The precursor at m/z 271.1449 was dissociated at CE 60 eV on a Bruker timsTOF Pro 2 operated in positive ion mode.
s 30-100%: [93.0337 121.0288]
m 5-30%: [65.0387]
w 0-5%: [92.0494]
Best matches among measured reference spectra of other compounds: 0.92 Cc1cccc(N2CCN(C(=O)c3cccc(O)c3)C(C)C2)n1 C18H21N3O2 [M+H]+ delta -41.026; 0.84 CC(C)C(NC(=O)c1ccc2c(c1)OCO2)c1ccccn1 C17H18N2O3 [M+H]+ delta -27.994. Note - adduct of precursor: [M+H]+. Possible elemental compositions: C8H20ClFN6O (+1.9 ppm), C16H18N2O2 (+2.9 ppm), C10H20F2N2O4 (-5.5 ppm), C9H15FN8O (+8.7 ppm); 19 CHNOPSFCl formulas within 10 ppm. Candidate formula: C16H18N2O2. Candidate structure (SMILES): CC(C)Oc1ccc(C(=O)NCc2ccccn2)cc1. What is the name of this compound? 4-(propan-2-yloxy)-N-[(pyridin-2-yl)methyl]benzamide.
